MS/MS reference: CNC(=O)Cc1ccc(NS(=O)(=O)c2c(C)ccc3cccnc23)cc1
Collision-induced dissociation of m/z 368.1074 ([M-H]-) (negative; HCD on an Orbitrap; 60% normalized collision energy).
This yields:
75.0082 5
118.0656 4
142.0656 12
158.0604 7
159.0140 4
160.0219 100
161.0713 5
162.0791 43
163.0869 5
176.0168 10
188.0168 65
